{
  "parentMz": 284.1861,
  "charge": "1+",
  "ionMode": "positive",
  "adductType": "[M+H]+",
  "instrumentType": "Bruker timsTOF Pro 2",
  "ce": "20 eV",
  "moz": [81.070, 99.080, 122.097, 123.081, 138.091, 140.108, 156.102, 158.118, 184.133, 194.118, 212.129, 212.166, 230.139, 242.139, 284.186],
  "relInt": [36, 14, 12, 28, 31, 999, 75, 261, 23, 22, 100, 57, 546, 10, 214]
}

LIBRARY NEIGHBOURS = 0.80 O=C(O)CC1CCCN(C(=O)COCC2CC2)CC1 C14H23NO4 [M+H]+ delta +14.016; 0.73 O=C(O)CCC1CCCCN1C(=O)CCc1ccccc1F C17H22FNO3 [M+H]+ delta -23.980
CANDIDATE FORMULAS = C8H25N7O2S (-0.8 ppm), C15H25NO4 (+1.6 ppm), C13H27F2NOS (+2.4 ppm), C16H26FNS (+6.4 ppm); 11 CHNOPSFCl formulas within 10 ppm
FORMULA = C15H25NO4
FRAGMENTS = 230.139 C11H20NO4+; 212.129 C11H18NO3+; 158.118 C8H16NO2+; 156.102 C8H14NO2+; 140.108 C8H14NO+
NAME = 3-{1-[2-(cyclopropylmethoxy)propanoyl]piperidin-2-yl}propanoic acid
SMILES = C(CC1CCCCN1C(=O)C(C)OCC1CC1)C(=O)O
